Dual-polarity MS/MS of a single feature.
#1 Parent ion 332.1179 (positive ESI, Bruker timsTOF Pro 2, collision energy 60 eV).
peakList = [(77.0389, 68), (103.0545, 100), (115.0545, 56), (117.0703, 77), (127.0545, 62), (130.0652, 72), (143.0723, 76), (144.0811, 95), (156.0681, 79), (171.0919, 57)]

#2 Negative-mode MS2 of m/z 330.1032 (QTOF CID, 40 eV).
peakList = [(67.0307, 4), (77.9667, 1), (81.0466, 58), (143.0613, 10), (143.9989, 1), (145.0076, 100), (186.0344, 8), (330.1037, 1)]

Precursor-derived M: 331.1106 from 332.1179 as [M+H]+, 331.1105 from 330.1032 as [M-H]-.
FORMULA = C15H17N5O2S
FRAGMENTS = from the [M+H]+ precursor, 171.0919 C11H11N2+; 156.0681 C10H8N2+; 103.0545 C8H7+; 77.0389 C6H5+
SMILES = n1(-c2cccc(C(C)NS(=O)(=O)c3cnn(C)c3)c2)cccn1
